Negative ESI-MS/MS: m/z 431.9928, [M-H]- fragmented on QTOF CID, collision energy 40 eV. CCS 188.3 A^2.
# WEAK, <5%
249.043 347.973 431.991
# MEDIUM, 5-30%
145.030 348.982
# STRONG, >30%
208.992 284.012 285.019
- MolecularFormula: C17H11ClF3NO5S
- What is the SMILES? O=c1ccc2cc(S(=O)(=O)Nc3cc(Cl)ccc3OCC(F)(F)F)ccc2o1
- Name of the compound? N-[5-chloro-2-(2,2,2-trifluoroethoxy)phenyl]-2-oxo-2H-chromene-6-sulfonamide
